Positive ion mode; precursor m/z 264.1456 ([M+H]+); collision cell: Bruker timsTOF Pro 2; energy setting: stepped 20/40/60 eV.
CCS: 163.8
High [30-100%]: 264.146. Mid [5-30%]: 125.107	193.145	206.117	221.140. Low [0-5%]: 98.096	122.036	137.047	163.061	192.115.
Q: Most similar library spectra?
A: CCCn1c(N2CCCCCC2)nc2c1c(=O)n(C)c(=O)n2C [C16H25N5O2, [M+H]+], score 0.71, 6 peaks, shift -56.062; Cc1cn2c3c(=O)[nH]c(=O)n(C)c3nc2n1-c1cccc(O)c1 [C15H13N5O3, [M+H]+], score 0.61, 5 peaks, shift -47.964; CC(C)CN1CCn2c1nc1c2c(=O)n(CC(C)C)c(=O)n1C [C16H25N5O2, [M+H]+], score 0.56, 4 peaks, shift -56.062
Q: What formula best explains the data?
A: C12H17N5O2
Q: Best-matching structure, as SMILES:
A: Cn1c(=O)[nH]c(=O)c2[nH]c(N3CCCCCC3)nc21
